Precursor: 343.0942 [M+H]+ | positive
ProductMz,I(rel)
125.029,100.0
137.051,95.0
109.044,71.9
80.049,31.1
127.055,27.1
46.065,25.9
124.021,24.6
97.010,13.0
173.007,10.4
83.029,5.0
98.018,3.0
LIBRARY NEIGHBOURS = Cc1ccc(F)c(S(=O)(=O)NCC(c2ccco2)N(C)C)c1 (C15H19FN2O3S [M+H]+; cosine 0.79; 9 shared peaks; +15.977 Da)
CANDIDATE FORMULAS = C15H19FN2O2S2 (-0.8 ppm), C10H20ClN4O5P (+2.7 ppm), C13H20ClFO7 (-3.6 ppm), C16H15N4O3P (-3.7 ppm), C13H11ClN10 (+3.7 ppm); 53 CHNOPSFCl formulas within 5 ppm
FORMULA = C15H19FN2O2S2
FRAGMENTS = 173.007 C7H6FO2S+; 125.029 C6H7NS+; 124.021 C6H6NS+; 109.044 C7H6F+; 97.010 C5H5S+; 46.065 C2H8N+
GROUPS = tertiary amine, sulfonamide, benzene ring, thiophene, aryl fluoride
SMILES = Cc1cc(S(=O)(=O)NCC(c2ccsc2)N(C)C)ccc1F
INSTRUMENT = Orbitrap ID-X
COLLISION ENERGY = 60% (normalized)
